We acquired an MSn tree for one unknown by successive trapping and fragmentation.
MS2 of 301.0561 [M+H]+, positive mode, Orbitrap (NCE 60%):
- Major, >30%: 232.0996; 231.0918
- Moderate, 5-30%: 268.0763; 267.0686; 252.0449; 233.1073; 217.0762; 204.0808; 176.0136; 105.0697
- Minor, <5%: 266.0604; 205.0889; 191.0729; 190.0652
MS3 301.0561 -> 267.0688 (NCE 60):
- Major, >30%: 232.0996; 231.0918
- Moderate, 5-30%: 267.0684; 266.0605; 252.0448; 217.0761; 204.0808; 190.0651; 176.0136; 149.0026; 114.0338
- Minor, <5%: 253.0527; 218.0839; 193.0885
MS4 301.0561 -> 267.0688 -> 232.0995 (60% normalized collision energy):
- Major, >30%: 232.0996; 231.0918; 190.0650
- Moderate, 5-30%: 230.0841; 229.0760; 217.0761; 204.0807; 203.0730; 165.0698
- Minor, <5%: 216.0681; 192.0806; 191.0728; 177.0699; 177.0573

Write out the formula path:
C16H14ClN2S+ -(H2S)-> C16H12ClN2+ -(Cl)-> C16H12N2+
1. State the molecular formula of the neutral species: C16H13ClN2S
2. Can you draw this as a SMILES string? Cc1ccccc1C1=NCC(=S)Nc2ccc(Cl)cc21
